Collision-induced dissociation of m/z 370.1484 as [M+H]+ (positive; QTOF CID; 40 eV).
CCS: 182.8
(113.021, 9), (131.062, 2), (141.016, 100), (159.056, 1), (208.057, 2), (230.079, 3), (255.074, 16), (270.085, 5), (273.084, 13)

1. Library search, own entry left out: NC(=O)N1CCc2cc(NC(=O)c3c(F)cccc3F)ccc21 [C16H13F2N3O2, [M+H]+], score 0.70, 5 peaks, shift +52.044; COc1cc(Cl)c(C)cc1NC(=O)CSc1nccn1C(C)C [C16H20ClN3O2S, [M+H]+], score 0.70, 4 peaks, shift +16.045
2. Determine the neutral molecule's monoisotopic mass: 369.1401
3. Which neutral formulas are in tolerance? C17H22F2N3O2P (-1.8 ppm), C19H17F2N5O (+2.7 ppm), C9H23F4N7S2 (+5.1 ppm), C10H23N7O6S (-5.2 ppm), C15H24N5O2PS (+6.2 ppm); 79 CHNOPSFCl formulas within 10 ppm
4. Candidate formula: C19H17F2N5O
5. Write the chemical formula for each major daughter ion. 230.079 C14H10F2N+; 141.016 C7H3F2O+; 113.021 C6H3F2+
6. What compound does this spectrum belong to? 2,5-difluoro-N-(2-methyl-6-{1-[(1R,2R)-2-methylcyclopropyl]-1H-1,2,3,4-tetrazol-5-yl}phenyl)benzamide
7. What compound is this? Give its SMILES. Cc1cccc(-c2nnnn2C2CC2C)c1NC(=O)c1cc(F)ccc1F
